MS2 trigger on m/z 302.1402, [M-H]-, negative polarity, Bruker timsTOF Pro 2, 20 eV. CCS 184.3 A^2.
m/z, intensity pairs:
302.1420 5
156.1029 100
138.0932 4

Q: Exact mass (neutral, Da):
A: 303.1471
Q: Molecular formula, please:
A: C17H21NO4
Q: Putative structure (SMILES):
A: O=C(O)CCC1CCCCN1C(=O)C1COc2ccccc21
